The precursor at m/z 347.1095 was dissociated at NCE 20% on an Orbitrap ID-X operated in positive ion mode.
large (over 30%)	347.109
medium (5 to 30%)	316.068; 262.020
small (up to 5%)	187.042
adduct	[M+H]+
neutral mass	346.1021
formula	C14H22N2O4S2
fragments	316.068 C13H18NO4S2+, 262.020 C9H12NO4S2+
groups	sulfone, secondary amine, sulfonamide, benzene ring, piperidine
smiles	CNC1CCN(S(=O)(=O)c2cc(S(C)(=O)=O)ccc2C)CC1
